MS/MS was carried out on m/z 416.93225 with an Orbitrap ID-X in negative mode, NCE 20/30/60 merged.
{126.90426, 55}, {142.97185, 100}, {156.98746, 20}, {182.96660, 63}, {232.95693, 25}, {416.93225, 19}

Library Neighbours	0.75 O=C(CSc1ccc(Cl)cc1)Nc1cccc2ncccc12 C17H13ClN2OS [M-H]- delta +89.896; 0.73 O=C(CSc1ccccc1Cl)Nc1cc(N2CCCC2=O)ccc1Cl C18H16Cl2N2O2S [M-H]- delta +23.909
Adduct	[M-H]-
Neutral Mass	417.9404
Formula	C14H12ClIN2OS
Smiles	Cc1cc(I)cnc1NC(=O)CSc1ccc(Cl)cc1
